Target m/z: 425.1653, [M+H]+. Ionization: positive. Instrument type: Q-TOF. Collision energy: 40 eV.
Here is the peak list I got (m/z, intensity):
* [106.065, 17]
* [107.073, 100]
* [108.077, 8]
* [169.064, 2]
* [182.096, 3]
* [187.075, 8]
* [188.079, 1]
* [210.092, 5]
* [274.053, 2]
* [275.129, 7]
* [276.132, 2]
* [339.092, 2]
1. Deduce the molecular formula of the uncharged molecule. C22H24N4O3S
2. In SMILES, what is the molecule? CN(c1ccccc1)S(=O)(=O)c1cccc(C(=O)Nc2ccnn2C2CCCC2)c1
